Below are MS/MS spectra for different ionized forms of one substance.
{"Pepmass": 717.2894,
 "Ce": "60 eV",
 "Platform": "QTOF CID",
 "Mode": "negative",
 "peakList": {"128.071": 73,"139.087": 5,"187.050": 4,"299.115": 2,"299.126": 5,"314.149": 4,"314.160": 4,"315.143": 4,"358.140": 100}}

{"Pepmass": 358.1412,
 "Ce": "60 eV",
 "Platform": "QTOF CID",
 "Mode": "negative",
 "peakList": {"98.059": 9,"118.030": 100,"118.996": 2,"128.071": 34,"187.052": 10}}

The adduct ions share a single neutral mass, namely 359.1483 from 717.2894 as [2M-H]-, 359.1485 from 358.1412 as [M-H]-.
Which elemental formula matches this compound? C18H21N3O5
For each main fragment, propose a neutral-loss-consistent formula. from the [2M-H]- precursor, 358.140 C18H20N3O5-; 314.149 C17H20N3O3-; 187.050 C10H7N2O2-; 128.071 C6H10NO2-
Structure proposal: C1N(C(=O)CCc2nc(-c3ccc(OC)cc3)no2)CCC1(C)C(=O)O
